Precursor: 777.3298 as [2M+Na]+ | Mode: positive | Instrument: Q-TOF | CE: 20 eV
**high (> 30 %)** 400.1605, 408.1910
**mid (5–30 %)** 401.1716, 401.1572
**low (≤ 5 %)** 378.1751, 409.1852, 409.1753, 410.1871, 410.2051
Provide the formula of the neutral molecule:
C20H22F3N3O
